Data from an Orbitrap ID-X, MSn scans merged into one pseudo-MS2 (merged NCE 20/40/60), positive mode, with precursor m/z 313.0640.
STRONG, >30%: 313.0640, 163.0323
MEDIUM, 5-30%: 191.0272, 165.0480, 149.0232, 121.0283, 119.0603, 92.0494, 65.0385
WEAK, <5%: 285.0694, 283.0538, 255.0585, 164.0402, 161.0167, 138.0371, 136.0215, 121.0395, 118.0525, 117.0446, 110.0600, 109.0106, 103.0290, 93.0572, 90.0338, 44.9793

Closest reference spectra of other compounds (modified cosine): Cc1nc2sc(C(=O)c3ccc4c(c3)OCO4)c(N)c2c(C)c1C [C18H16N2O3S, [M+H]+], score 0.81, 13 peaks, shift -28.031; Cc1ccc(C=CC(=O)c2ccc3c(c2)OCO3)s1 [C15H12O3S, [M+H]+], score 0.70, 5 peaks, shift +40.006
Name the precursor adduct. [M+H]+
Which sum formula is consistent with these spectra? C16H12N2O3S
Looking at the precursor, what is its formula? C16H13N2O3S+
For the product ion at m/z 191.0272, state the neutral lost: C7H6O2
What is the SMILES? Cc1ccc2c(N)c(C(=O)c3ccc4c(c3)OCO4)sc2n1
